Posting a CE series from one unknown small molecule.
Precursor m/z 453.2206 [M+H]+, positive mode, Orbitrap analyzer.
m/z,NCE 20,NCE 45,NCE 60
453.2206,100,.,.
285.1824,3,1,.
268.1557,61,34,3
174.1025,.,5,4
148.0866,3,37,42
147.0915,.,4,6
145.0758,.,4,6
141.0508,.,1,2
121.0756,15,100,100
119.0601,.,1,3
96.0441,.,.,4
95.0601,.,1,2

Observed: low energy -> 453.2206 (C24H27F2N6O+) base peak; high energy -> 121.0756 (C7H9N2+) base peak.
formula	C24H26F2N6O
smiles	C1CN(c2ccccn2)CCN1c1cncc(C(C)NC(=O)CCc2ccc(F)c(F)c2)n1
